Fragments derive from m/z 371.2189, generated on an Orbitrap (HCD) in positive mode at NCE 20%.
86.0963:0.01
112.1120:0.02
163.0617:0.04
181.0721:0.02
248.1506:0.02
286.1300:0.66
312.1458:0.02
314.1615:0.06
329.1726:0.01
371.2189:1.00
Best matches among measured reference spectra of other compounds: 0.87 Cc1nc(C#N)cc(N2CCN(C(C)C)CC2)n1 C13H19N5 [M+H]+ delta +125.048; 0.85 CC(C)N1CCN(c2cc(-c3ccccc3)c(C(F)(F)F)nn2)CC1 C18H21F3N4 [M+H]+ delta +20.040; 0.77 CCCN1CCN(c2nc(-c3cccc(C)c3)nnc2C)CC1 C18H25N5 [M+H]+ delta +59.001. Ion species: [M+H]+. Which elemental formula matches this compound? C19H26N6O2. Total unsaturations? 10. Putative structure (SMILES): C1CN(C(C)C)CCN1c1ncc(C(=O)Nc2ccc(OC)cc2)c(N)n1.
